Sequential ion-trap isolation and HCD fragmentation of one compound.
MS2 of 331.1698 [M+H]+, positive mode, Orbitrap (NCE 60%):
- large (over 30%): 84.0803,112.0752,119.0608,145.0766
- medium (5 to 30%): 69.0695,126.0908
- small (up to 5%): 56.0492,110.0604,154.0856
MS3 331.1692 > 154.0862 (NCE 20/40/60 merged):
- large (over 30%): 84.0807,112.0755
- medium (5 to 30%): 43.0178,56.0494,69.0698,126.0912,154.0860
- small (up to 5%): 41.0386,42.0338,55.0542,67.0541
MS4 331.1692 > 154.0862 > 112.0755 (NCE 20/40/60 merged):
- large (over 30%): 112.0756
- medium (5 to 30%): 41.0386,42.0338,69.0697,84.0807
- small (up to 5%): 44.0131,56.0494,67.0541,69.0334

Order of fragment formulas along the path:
C15H27N2O4S+ -(C7H15NO2S)-> C8H12NO2+ -(C2H2O)-> C6H10NO+
Predicted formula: C15H26N2O4S
Which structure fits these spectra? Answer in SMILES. CC(=O)N1CCCC(C(=O)N2CCC(C)(C)S(=O)(=O)CC2)C1
